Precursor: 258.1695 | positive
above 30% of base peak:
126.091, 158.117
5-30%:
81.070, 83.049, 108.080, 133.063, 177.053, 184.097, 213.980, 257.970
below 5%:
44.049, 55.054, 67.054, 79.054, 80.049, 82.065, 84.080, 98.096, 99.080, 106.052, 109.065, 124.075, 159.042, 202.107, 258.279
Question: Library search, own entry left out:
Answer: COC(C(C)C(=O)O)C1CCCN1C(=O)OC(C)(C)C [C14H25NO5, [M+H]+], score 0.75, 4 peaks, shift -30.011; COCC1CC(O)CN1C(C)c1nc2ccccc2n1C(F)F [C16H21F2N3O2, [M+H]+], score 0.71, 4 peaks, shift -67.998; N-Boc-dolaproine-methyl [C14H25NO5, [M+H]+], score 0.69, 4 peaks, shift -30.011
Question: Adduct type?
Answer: [M+H]+
Question: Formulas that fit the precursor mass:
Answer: C13H23NO4 (-1.9 ppm), C14H24FNS (+3.4 ppm)
Question: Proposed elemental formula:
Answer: C13H23NO4
Question: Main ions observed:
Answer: 202.107 C9H16NO4+; 184.097 C9H14NO3+; 158.117 C8H16NO2+; 126.091 C7H12NO+; 109.065 C7H9O+; 108.080 C7H10N+; 83.049 C5H7O+; 81.070 C6H9+
Question: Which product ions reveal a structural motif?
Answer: 84.080 = tetrahydropyridinium (piperidine type)
Question: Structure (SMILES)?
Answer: COC(=O)CC1CCCN(C(=O)OC(C)(C)C)C1
Question: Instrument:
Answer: Orbitrap ID-X
Question: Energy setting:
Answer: merged NCE 20/30/60
